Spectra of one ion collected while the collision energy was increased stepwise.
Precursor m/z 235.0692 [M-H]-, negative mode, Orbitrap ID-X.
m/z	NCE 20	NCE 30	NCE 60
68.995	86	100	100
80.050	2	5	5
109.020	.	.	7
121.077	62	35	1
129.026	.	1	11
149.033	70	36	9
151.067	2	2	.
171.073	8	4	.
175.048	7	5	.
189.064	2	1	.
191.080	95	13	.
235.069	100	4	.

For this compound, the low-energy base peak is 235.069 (C9H10F3N2O2-) and the high-energy base peak is 68.995 (CF3-).
Question: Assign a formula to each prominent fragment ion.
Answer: 191.080 C8H10F3N2-; 149.033 C5H4F3N2-; 129.026 C5H3F2N2-; 121.077 C7H9N2-; 68.995 CF3-
Question: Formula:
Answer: C9H11F3N2O2
Question: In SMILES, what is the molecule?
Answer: Cc1cn(C(C)(C)C(=O)O)nc1C(F)(F)F
